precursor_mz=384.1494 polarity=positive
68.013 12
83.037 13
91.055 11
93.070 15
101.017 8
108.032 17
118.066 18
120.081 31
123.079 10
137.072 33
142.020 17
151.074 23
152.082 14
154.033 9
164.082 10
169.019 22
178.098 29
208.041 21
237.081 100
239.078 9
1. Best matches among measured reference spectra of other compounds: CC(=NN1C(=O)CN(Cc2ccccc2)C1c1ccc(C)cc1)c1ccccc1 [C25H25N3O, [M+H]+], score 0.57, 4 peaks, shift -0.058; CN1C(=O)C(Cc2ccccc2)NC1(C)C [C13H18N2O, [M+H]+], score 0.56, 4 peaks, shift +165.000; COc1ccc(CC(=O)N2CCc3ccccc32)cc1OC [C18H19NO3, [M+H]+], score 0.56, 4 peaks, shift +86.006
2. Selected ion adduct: [M+H]+
3. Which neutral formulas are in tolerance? C10H23FN9O2PS (+1.1 ppm), C19H21N5O2S (+1.4 ppm), C14H22ClN9S (+3.6 ppm), C15H23F2NO8 (+7.7 ppm); 101 CHNOPSFCl formulas within 10 ppm
4. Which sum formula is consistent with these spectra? C19H21N5O2S
5. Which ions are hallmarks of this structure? 91.055 = benzyl/tropylium
6. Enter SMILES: CCCc1cc(=O)n2nc(NC(C)C(=O)N3Cc4ccccc4C3)sc2n1
7. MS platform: Bruker timsTOF Pro 2
8. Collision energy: 60 eV
9. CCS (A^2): 201.7
